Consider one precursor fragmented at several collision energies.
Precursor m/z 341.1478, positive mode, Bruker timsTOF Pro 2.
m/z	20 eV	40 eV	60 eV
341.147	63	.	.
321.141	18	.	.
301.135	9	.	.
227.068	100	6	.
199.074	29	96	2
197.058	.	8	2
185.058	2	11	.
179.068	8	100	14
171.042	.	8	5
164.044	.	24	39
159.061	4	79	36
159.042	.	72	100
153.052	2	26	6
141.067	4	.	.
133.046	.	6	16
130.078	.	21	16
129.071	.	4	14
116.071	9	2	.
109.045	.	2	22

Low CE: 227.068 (C12H10F3O+) most intense. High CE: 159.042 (C8H6F3+) most intense.
adduct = [M+H]+
formula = C17H19F3N2O2
smiles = CNC(=O)C1CN(C(=O)C2(Cc3ccc(C(F)(F)F)cc3)CC2)C1
